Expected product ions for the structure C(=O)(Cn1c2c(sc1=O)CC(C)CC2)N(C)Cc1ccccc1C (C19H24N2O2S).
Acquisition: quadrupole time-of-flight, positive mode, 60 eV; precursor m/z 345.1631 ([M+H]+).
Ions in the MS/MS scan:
Tall (30-100%): 105.070 [C8H9+]	154.069 [C8H12NS+] | Medium (5-30%): 77.039 [C6H5+]	79.055 [C6H7+]	103.055 [C8H7+]	112.022 [C5H6NS+] | Short (0-5%): 98.007 [C4H4NS+]
